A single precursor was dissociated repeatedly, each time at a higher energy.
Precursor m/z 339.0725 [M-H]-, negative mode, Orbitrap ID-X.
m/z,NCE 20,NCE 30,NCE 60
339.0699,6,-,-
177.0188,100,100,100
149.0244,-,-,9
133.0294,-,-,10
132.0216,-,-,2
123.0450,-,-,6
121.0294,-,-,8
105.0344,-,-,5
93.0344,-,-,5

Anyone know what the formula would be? C15H16O9
Which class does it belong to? Phenylpropanoids and polyketides > Coumarins and derivatives > Coumarin glycosides
Biosynthetic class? Shikimates and Phenylpropanoids > Coumarins > Simple coumarins
Identify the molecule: Daphnetin-8-glucoside
Can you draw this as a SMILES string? O=c1ccc2ccc(O)c(OC3OC(CO)C(O)C(O)C3O)c2o1
Name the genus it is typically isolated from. Daphne
